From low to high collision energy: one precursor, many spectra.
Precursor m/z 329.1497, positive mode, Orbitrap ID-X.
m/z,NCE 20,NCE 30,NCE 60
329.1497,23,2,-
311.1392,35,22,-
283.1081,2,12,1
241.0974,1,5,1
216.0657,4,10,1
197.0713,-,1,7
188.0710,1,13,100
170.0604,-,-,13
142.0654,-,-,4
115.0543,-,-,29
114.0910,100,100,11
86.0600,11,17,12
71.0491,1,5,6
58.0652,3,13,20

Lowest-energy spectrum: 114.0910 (C6H12NO+) on top. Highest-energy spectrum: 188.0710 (C11H10NO2+) on top.
ADDUCT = [M+H]+
FRAGMENTS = 311.1392 C18H19N2O3+; 283.1081 C16H15N2O3+; 216.0657 C12H10NO3+; 188.0710 C11H10NO2+; 170.0604 C11H8NO+; 114.0910 C6H12NO+; 86.0600 C4H8NO+; 58.0652 C3H8N+
FORMULA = C18H20N2O4
SMILES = O=C(c1cc(Oc2ccccc2)ccn1)N1CCOCC1CCO
